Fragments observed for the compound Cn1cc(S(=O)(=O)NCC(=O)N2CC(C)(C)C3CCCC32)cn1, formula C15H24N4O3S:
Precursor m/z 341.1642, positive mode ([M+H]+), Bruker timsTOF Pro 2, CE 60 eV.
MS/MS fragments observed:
strong (>30%): 81.0710 [C6H9+] 145.0073 [C4H5N2O2S+]
medium (5-30%): 79.0553 [C6H7+] 81.0456 [C4H5N2+] 82.0532 [C4H6N2+] 83.0613 [C4H7N2+] 97.0403 109.1017 [C8H13+]
CCS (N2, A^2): 181.8
